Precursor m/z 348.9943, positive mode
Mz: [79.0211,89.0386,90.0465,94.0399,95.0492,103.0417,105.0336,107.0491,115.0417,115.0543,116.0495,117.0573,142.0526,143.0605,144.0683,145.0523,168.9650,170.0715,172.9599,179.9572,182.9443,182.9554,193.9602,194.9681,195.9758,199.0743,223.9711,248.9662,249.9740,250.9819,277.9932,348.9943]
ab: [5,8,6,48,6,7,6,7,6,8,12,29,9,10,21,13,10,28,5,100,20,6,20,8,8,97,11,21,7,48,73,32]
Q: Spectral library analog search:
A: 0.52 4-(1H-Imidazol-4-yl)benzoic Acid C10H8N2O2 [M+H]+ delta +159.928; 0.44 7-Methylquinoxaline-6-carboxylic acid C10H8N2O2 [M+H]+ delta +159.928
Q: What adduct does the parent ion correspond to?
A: [M+H]+
Q: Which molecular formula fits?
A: C13H9BrN4O3
Q: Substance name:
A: Azumolene
Q: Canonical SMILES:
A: O=C1CN(N=Cc2ncc(-c3ccc(Br)cc3)o2)C(=O)N1
Q: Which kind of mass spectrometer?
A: Orbitrap ID-X, MSn scans merged into one pseudo-MS2
Q: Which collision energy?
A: NCE 20/30/40/60 merged
